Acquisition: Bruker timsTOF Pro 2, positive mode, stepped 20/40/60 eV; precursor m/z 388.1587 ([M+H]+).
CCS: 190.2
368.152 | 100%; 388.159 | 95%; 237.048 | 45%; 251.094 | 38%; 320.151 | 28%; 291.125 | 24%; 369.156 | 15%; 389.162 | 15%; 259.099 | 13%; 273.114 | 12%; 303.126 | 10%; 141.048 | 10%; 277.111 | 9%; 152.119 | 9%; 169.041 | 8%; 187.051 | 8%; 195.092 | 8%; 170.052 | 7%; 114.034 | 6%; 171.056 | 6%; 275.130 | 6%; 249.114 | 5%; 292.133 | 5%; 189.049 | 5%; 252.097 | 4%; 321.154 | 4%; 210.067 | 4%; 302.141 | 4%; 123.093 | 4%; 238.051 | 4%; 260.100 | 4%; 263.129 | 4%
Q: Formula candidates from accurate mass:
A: C19H19F2N5O2 (+1.9 ppm), C17H24F2N3O3P (-2.4 ppm), C14H20ClF2N9 (+4.1 ppm), C10H23ClFN9O4 (-8.1 ppm); 94 CHNOPSFCl formulas within 10 ppm
Q: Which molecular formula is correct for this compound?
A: C19H19F2N5O2
Q: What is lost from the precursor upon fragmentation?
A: FH (hydrogen fluoride) to 368.152
Q: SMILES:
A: C1CC(c2cnn(C)c2)CN1C(=O)c1c[nH]nc1-c1cccc(OC(F)F)c1
